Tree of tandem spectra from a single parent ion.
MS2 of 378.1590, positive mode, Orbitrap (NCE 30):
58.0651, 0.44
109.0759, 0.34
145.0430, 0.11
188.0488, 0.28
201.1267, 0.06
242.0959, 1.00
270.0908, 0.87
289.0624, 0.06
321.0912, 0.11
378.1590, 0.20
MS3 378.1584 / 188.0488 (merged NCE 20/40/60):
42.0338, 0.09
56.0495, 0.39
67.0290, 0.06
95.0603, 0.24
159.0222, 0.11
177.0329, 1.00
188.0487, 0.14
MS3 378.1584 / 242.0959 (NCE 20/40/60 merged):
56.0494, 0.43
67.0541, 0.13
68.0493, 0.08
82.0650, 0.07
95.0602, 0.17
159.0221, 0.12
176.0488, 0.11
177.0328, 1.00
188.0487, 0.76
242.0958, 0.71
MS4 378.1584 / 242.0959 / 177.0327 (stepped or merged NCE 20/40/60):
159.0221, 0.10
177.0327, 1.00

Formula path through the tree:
C17H24N5O3S+, minus C11H14N2O gives C6H10N3O2S+
C17H24N5O3S+, minus C7H8N2O gives C10H16N3O2S+
Ion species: [M+H]+
Formula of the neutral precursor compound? C17H23N5O3S
Structure, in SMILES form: CCn1cnc(S(=O)(=O)N2CCC(C(=O)Nc3ncccc3C)CC2)c1
